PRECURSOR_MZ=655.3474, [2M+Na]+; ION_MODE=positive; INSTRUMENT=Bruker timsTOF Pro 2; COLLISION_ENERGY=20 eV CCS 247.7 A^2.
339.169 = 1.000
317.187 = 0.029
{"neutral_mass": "316.1787", "formula": "C18H24N2O3"}
